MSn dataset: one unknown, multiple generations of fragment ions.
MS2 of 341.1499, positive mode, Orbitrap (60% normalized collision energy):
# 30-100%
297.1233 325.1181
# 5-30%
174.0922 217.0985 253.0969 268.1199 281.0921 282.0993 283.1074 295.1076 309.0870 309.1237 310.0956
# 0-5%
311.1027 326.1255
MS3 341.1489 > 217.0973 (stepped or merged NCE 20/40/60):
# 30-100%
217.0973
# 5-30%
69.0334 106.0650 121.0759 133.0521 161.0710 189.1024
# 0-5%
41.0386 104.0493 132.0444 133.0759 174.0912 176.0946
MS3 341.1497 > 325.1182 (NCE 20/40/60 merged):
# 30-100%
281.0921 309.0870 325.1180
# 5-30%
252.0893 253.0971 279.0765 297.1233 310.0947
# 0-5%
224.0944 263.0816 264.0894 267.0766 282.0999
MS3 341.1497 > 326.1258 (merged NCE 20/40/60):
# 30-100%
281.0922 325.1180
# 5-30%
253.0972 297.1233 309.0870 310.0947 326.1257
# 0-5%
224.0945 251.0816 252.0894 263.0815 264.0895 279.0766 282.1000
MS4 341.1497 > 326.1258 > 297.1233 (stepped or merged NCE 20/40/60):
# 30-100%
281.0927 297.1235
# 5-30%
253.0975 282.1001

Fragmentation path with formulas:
C19H21N2O4+ -(CH4)-> C18H17N2O4+
C19H21N2O4+ -(CH3)-> C18H18N2O4+ -(CHO)-> C17H17N2O3+
{"adduct": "[M+H]+", "formula": "C19H20N2O4", "smiles": "COc1cc(N)c(-c2ccc3cc(OC)c(OC)cc3n2)cc1OC"}
